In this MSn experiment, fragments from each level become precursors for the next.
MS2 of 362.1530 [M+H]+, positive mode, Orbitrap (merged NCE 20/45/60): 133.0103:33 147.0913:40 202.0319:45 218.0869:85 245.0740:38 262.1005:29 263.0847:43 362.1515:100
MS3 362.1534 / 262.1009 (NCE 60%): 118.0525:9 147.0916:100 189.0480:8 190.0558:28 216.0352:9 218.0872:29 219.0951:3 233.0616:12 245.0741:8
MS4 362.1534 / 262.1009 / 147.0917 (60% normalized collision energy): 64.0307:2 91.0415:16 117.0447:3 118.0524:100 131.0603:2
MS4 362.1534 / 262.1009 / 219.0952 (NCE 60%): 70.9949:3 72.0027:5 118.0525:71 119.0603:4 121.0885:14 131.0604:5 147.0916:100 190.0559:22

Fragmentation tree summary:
C18H24N3O3S+, minus C5H8O2 gives C13H16N3OS+, minus CHNO gives C12H15N2S+
{"formula": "C18H23N3O3S", "smiles": "c1cnc(CCC)cc1-c1nc(CC(=O)NC(C(=O)O)C(C)C)cs1"}
